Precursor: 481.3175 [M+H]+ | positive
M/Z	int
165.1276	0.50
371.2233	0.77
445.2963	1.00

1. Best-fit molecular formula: C27H44O7
2. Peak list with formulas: 445.2963 C27H41O5+, 371.2233 C23H31O4+, 165.1276 C11H17O+
3. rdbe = 6
4. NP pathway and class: Terpenoids; Steroids
5. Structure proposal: C1=C2C(CCC3(C)C(C(C)(O)C(O)CCC(C)(C)O)CCC23O)C2(C)CC(O)C(O)CC2C1=O
6. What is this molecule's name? 20-HYDROXYECDYSONE
7. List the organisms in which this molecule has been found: Rhaponticum carthamoides, Ajuga reptans, Rhaponticum integrifolium, Spinacia oleracea, among others
8. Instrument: Orbitrap ID-X
9. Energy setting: 15% (normalized)
